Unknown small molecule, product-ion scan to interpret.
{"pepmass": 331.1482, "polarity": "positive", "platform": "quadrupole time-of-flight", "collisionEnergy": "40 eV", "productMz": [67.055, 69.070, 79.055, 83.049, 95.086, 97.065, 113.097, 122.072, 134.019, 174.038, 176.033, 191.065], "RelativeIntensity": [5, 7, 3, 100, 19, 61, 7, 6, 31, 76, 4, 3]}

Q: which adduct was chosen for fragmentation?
[M+H]+
What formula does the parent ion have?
C18H23N2O2S+
If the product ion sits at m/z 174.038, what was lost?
C8H15NO2
Formula:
C18H22N2O2S
rdbe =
9
Please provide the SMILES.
c1ccc(-c2csc(CNC(=O)C(C)C3CCOCC3)n2)cc1
What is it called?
2-(oxan-4-yl)-N-[(4-phenyl-1,3-thiazol-2-yl)methyl]propanamide
